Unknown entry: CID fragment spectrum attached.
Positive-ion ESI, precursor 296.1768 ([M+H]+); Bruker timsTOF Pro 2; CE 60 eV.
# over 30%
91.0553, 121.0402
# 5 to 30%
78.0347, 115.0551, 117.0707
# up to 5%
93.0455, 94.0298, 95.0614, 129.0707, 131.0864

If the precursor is [M+H]+, then M = 296.1768 - 1.0073 = 295.1695 Da.
Within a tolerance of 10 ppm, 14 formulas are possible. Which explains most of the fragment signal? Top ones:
C15H22FN3O2 -0.3 ppm, 100%
C18H21N3O +3.6 ppm, 100%
C15H25N3OS -7.8 ppm, 100%
Parsimony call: C18H21N3O (+3.6 ppm, RDBE 10) beats C15H22FN3O2, which covers the fragments equally but needs more heteroatom kinds.
Product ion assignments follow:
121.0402 C6H5N2O+, loss of C12H17N
117.0707 C9H9+, loss of C9H13N3O
115.0551 C9H7+, loss of C9H15N3O
94.0298 C5H4NO+, loss of C13H18N2
93.0455 C5H5N2+, loss of C13H17NO
91.0553 C7H7+, loss of C11H15N3O; benzyl/tropylium
78.0347 C5H4N+, loss of C13H18N2O
Taken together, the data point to 2-phenyl-N-(pyridin-3-yl)azepane-1-carboxamide (C18H21N3O; O=C(Nc1cccnc1)N1CCCCCC1c1ccccc1).
